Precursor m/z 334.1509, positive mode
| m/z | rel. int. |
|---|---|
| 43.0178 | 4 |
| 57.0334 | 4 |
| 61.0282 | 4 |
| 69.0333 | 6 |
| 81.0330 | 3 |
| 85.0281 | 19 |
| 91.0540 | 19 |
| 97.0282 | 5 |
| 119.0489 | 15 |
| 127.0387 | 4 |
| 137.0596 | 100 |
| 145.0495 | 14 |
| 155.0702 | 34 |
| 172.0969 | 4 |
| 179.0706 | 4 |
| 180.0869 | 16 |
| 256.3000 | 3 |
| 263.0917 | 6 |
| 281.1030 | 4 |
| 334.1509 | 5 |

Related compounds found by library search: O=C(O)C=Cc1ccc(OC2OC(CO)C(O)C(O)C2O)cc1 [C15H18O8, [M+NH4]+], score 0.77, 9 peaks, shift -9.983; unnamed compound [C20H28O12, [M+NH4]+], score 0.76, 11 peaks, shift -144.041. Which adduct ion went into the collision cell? [M+NH4]+. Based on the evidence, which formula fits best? C14H20O8. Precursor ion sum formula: C14H24NO8+. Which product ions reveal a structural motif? 91.0540 = benzyl/tropylium. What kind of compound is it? Organic oxygen compounds > Organooxygen compounds > Carbohydrates and carbohydrate conjugates. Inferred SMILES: OCCc1ccc(OC2OC(CO)C(O)C(O)C2O)c(O)c1. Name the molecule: 2-Hydroxy-4-(2-hydroxyethyl)phenyl-beta-D-glucopyranoside. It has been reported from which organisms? Olea europaea. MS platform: Orbitrap ID-X. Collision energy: stepped or merged NCE 15/20/60.
